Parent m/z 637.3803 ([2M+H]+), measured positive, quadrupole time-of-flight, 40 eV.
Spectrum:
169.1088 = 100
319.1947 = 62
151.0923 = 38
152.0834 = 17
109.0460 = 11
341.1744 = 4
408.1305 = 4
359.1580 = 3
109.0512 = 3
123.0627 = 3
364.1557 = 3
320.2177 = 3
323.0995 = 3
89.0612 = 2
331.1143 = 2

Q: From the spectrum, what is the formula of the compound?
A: C17H23FN4O
Q: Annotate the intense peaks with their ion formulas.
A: 169.1088 C7H13N4O+; 151.0923 C10H12F+; 109.0512 C4H5N4+
Q: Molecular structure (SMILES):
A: Cc1c(C(=O)NC(c2ccccc2F)C(C)C)nnn1C(C)C
